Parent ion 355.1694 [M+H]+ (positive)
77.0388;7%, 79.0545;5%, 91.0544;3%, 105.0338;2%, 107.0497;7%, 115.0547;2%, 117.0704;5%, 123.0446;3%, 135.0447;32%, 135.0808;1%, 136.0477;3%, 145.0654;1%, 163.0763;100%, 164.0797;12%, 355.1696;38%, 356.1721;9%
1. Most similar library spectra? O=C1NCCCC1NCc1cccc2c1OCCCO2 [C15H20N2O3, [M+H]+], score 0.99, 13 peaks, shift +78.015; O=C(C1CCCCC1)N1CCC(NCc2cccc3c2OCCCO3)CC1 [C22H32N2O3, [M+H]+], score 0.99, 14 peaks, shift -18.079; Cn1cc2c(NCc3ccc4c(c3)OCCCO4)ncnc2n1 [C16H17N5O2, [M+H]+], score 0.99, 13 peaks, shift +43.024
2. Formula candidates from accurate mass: C14H27FN2O5S (-1.0 ppm), C17H26N2O4S (+2.2 ppm), C15H31O5PS (-2.4 ppm), C14H22N6O5 (-8.6 ppm); 63 CHNOPSFCl formulas within 10 ppm
3. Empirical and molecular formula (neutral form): C17H26N2O4S
4. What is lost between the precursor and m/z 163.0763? C7H16N2O2S
5. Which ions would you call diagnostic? 91.0544 = benzyl/tropylium, 77.0388 = phenyl
6. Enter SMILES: CS(=O)(=O)NC1CCCCC1NCc1cccc2c1OCCCO2
7. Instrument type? Bruker timsTOF Pro 2
8. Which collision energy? stepped 20/40/60 eV
9. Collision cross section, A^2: 179.8
